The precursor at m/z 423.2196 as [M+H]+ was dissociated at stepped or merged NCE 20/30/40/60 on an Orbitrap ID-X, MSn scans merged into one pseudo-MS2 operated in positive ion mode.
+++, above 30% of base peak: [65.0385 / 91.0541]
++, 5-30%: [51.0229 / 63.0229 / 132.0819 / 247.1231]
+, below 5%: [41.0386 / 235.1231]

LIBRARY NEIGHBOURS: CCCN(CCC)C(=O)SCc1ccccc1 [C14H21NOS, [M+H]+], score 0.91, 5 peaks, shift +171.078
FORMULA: C24H27FN4O2
DIAGNOSTIC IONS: 91.0541 = benzyl/tropylium
GROUPS: amide, alcohol, tertiary amine, benzene ring, pyrrolidine, pyrazole
SMILES: O=C(CN1CCC(F)(CO)C1)NCc1cn(Cc2ccccc2)nc1-c1ccccc1
